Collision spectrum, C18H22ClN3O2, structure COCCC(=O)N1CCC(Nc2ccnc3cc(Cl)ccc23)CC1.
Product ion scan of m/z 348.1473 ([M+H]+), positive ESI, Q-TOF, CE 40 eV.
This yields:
over 30%: [84.0811 [C5H10N+] / 179.0377 [C9H8ClN2+]]
5 to 30%: [138.0916 [C8H12NO+] / 191.0378 [C10H8ClN2+] / 316.1218 [C17H19ClN3O+] / 348.1477 [C18H23ClN3O2+]]
up to 5%: [87.0444 [C4H7O2+] / 164.0266 [C9H7ClN+] / 262.1102 [C14H17ClN3+]]
CCS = 176.1
